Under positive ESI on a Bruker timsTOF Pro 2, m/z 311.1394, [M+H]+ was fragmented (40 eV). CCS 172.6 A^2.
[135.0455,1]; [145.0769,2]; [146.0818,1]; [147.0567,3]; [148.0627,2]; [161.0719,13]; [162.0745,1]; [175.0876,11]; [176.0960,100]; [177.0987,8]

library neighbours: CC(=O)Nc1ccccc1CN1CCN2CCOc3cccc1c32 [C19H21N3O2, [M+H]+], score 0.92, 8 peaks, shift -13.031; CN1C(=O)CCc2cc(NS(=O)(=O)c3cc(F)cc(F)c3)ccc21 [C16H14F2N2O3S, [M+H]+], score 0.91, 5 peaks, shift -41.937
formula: C18H18N2O3
fragments: 176.0960 C10H12N2O+, 175.0876 C10H11N2O+, 161.0719 C9H9N2O+
rdbe: 11
smiles: O=C(O)c1cccc(CN2CCN3CCOc4cccc2c43)c1
